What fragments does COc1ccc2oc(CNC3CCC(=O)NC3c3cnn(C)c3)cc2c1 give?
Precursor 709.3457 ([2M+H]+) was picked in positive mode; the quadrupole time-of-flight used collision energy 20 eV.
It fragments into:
# tall
161.0610 [C10H9O2+] / 355.1785 [C19H23N4O3+]
# medium
338.1504 [C19H20N3O3+]
